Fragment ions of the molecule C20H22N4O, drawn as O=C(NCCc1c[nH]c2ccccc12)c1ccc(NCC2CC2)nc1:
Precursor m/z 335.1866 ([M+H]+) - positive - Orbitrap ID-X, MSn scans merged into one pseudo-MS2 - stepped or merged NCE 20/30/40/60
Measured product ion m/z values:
Low (0-5%): 56.0495 [C3H6N+] 115.0542 [C9H7+] 117.0699 162.0663 [C8H8N3O+] 198.1278
Mid (5-30%): 55.0542 [C4H7+] 78.0338 [C5H4N+] 93.0447 [C5H5N2+] 106.0525 [C6H6N2+] 111.0552 118.0525 [C7H6N2+] 131.0603 [C8H7N2+] 132.0682 [C8H8N2+] 133.0396 [C7H5N2O+] 144.0807 [C10H10N+] 204.1133 [C11H14N3O+] 335.1866 [C20H23N4O+]
High (30-100%): 66.0338 121.0396 [C6H5N2O+] 175.0867 [C10H11N2O+]
